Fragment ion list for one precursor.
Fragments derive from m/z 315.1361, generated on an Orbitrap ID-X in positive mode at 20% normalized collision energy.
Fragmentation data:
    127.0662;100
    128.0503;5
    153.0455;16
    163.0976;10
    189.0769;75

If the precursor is [M+H]+, then M = 315.1361 - 1.0073 = 314.1288 Da.
25 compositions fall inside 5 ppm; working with C15H15FN6O (-1.0 ppm; RDBE 11).
Fragment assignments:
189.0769 C9H9N4O+, loss of C6H7FN2
163.0976 C8H11N4+, loss of C7H5FN2O
153.0455 C7H6FN2O+, loss of C8H10N4
127.0662 C6H8FN2+, loss of C9H8N4O
Which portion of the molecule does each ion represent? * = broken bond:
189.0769 *C(=O)Nc1cnc2c(c1)c(C)nn2C
163.0976 *Nc1cnc2c(c1)c(C)nn2C
153.0455 *C(=O)NCc1ncccc1F
127.0662 *NCc1ncccc1F
Everything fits Cc1nn(C)c2ncc(NC(=O)NCc3ncccc3F)cc12, a C15H15FN6O molecule.
